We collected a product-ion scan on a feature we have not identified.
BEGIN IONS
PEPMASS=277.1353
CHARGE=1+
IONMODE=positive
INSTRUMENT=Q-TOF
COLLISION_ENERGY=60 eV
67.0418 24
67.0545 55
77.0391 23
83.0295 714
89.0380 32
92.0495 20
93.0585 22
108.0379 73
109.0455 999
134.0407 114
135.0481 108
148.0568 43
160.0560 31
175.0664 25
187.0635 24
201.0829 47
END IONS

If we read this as [M+H]+, the neutral should be 277.1353 - 1.0073 = 276.1280 Da.
Mass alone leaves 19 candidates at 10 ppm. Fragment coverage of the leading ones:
C8H17FN8S -0.2 ppm, 89%
C15H17FN2O2 +2.2 ppm, 100%
C10H18ClFN6 +5.3 ppm, 83%
C8H14F2N8O +7.8 ppm, 95%
C12H21FN2O2S -10.0 ppm, 87%
Assigned: C15H17FN2O2; ppm error +2.2; rings + double bonds 8.
Key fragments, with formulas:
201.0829 C12H10FN2+, loss of C3H8O2
109.0455 C7H6F+, loss of C8H12N2O2; fluorobenzyl
108.0379 C7H5F+, loss of C8H13N2O2
89.0380 C7H5+, loss of C8H13FN2O2
67.0545 C5H7+, loss of C10H11FN2O2
Cleaved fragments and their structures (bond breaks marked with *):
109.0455 *c1cc(C)cc(F)c1
108.0379 *c1cc(C)cc(F)c1
89.0380 *c1cc(*)cc(C)c1
67.0545 *CC1(C*)CC1
What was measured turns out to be COCC1(Cc2nc(-c3cc(C)cc(F)c3)no2)CC1, i.e. C15H17FN2O2.
